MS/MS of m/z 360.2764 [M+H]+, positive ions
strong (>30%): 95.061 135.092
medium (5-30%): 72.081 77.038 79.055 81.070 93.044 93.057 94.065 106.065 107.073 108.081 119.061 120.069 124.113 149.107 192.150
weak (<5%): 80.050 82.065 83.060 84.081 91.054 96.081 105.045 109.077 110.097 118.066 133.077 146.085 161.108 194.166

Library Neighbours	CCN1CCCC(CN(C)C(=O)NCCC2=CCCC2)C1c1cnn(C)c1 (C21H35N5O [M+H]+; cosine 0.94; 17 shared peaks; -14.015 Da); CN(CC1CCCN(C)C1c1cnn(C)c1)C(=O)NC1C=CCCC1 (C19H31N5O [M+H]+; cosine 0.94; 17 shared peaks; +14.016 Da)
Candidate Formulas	C20H33N5O (+1.7 ppm), C19H38ClN3O (-3.4 ppm), C17H37N5OS (-7.7 ppm); 9 CHNOPSFCl formulas within 10 ppm
Formula	C20H33N5O
Fragments	135.092 C8H11N2+; 120.069 C7H8N2+; 108.081 C7H10N+; 95.061 C5H7N2+; 94.065 C6H8N+
Smiles	CCN1CCCC(CN(C)C(=O)NC2C=CCCC2)C1c1cnn(C)c1
Instrument	Bruker timsTOF Pro 2
Collision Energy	60 eV
Ccs	192.6
